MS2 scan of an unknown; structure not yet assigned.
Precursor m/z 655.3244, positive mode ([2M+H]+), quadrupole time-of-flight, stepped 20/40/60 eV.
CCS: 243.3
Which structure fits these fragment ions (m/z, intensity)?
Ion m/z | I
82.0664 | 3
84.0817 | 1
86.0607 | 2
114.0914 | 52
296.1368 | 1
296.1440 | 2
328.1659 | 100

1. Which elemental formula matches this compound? C18H21N3O3
2. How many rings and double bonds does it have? 10
3. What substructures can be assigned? amide, methoxy, tertiary amine, benzene ring, pyrrolidine
4. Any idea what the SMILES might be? COC1CCN(Cc2nc(C(=O)N3Cc4ccccc4C3)co2)C1
5. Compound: 2-{2-[(3-methoxypyrrolidin-1-yl)methyl]-1,3-oxazole-4-carbonyl}-2,3-dihydro-1H-isoindole
